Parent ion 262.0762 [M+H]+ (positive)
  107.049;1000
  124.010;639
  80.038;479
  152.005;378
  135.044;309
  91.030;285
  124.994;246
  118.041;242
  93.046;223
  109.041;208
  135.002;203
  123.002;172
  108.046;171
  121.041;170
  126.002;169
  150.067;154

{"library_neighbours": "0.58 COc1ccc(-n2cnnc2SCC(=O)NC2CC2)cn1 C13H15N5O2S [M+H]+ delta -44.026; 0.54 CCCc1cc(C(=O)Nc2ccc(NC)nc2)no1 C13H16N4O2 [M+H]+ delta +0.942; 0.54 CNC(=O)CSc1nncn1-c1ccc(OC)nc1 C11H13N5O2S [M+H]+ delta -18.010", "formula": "C11H11N5OS", "groups": "methoxy; nitrile; thioether; pyridine", "smiles": "COc1ccc(-n2cnnc2SCCC#N)cn1", "instrument": "Bruker timsTOF Pro 2", "collision_energy": "60 eV", "ccs": "159.3"}
